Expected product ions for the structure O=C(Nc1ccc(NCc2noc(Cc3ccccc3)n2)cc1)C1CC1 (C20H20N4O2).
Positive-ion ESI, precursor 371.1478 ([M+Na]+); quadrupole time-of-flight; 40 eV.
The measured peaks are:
LARGE, >30%: 146.0724 189.1030
MEDIUM, 5-30%: 121.0771 122.0592 173.0618 190.1009 264.1087 264.1142
SMALL, <5%: 94.0641 94.0737 173.0554 184.0689 211.0874 265.0171 280.0991
Collision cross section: 179.0
